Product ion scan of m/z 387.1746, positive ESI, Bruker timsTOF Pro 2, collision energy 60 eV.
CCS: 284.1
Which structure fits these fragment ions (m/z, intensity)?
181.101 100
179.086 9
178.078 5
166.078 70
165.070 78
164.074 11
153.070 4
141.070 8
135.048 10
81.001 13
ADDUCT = [M+H]+
FORMULA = C21H26N2O3S
SMILES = Cc1cc(CNC(=O)N2CCS(=O)(=O)CC(C)C2)ccc1-c1ccccc1
